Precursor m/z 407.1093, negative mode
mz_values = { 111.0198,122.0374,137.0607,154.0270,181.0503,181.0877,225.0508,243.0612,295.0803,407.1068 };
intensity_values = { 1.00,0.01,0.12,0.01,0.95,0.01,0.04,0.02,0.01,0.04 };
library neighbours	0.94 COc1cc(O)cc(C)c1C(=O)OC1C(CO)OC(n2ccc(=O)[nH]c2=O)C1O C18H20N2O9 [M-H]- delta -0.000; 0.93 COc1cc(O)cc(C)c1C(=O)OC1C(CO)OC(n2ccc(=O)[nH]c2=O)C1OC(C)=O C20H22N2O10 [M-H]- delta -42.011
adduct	[M-H]-
neutral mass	408.1169
formula	C18H20N2O9
class	Nucleosides, nucleotides, and analogues / Pyrimidine nucleosides
np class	Carbohydrates > Nucleosides
smiles	COc1cc(O)cc(C)c1C(=O)OC1C(O)C(CO)OC1n1ccc(=O)[nH]c1=O
name	Kipukasin H
reported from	Aspergillus versicolor
instrument	Orbitrap ID-X
collision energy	NCE 20%
